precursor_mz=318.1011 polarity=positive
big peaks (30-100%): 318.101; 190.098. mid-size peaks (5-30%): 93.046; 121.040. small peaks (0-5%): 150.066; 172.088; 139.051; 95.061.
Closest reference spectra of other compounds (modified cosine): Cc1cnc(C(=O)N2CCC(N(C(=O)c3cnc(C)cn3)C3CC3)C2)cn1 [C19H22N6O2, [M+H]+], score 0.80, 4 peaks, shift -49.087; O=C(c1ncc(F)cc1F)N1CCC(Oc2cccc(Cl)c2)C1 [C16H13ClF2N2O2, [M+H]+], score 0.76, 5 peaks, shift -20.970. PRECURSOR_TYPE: [M+H]+. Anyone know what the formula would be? C16H16ClN3O2. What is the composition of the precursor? C16H17ClN3O2+. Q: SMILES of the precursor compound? Cc1cc(C(=O)N2CCC(Oc3ccccc3Cl)C2)ncn1. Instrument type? Bruker timsTOF Pro 2. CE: 20 eV. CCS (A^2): 170.1.
